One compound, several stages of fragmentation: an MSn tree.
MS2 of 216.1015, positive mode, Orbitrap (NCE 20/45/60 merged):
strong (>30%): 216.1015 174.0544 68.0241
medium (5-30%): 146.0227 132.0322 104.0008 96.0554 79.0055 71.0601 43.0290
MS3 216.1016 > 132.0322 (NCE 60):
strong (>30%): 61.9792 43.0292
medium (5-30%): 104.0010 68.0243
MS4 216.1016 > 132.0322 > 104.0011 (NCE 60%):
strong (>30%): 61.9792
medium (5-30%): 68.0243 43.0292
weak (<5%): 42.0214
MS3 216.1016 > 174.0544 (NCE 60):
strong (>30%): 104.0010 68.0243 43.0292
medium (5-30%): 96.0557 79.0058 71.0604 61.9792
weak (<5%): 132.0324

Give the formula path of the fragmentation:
C8H15ClN5+ -(C3H6)-> C5H9ClN5+
- Precursor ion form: [M+H]+
- Write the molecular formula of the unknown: C8H14ClN5
- Class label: Organoheterocyclic compounds > Triazines > 1,3,5-triazines
- SMILES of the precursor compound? CCNc1nc(Cl)nc(NC(C)C)n1
- Which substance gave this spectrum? atrazine
